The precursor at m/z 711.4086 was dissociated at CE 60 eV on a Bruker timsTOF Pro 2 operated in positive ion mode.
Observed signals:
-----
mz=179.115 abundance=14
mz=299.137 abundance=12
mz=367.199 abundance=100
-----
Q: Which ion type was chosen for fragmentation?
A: [2M+Na]+
Q: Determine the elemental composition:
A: C20H28N2O3
Q: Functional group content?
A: amide; benzene ring; piperidine
Q: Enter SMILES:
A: NC(=O)CCC1CCCN(C(=O)c2ccccc2OC2CCCC2)C1
